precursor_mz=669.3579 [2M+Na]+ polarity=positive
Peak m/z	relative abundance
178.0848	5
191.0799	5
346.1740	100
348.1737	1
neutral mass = 323.1845
formula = C16H25N3O4
fragments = 346.1740 C16H25N3NaO4+, 178.0848 C8H13NNaO2+
groups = carboxylic acid; amide; pyrazole
smiles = CC(C)(C)n1cc(C(=O)N(CCC(=O)O)C2CCOCC2)cn1
name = 3-[1-(1-tert-butyl-1H-pyrazol-4-yl)-N-(oxan-4-yl)formamido]propanoic acid
instrument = Bruker timsTOF Pro 2
collision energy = 20/40/60 eV combined
ccs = 258.0
